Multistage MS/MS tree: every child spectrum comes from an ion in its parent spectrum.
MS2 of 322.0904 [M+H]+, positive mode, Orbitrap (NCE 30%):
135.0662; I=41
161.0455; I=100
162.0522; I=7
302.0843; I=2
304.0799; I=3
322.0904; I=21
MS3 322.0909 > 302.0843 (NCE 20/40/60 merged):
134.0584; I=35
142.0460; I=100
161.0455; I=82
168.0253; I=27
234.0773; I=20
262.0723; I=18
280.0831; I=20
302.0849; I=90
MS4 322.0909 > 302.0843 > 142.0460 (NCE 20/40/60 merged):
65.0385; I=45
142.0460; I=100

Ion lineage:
C14H11F3N5O+ -(FH)-> C14H10F2N5O+ -(C7H4N4O)-> C7H6F2N+
- Chemical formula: C14H10F3N5O
- Structure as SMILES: c1ccc(NC(=O)Nc2cccn3ncnc23)cc1C(F)(F)F
- Compound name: 3-{[1,2,4]TRIAZOLO[1,5-A]PYRIDIN-8-YL}-1-[3-(TRIFLUOROMETHYL)PHENYL]UREA
